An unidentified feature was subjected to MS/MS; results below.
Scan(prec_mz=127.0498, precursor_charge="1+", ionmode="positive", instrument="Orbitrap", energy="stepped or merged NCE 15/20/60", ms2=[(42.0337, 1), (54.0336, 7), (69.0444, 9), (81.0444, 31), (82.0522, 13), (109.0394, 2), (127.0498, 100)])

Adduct [M+H]+ -> M = 127.0498 - 1.0073 = 126.0425 Da
There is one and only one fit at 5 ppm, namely C5H6N2O2 (error -3.2 ppm, RDBE 4).
Fragment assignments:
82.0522 C4H6N2+, loss of CHO2
81.0444 C4H5N2+, loss of formic acid (or H2O + CO) (CH2O2)
69.0444 C3H5N2+, loss of C2H2O2
Substructure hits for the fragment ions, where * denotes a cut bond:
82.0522 *Cn1ccnc1
81.0444 *Cn1ccnc1
69.0444 *n1ccnc1
The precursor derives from 1-Imidazoleacetic acid (C5H6N2O2), SMILES O=C(O)Cn1ccnc1.
